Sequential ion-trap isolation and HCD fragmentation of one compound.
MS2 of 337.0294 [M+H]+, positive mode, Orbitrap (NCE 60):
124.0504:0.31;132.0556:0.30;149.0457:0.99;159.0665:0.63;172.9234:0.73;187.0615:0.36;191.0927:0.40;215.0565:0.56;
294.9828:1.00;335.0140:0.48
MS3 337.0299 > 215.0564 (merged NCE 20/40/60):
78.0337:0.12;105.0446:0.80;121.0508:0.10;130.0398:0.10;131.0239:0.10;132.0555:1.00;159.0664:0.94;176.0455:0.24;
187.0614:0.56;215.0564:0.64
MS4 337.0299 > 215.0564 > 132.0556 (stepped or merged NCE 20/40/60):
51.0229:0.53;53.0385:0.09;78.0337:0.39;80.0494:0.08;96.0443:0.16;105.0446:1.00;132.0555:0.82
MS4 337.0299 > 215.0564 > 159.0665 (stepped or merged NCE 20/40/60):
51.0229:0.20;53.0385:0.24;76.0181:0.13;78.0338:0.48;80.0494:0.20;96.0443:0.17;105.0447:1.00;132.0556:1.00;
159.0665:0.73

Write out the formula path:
C13H14BrN4O2+ -(C3H7Br)-> C10H7N4O2+ -(C3HNO2)-> C7H6N3+
C13H14BrN4O2+ -(C3H7Br)-> C10H7N4O2+ -(C2O2)-> C8H7N4+
FORMULA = C13H13BrN4O2
SMILES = O=C(Nc1cnc(N2CCCC2)nc1)c1ccc(Br)o1
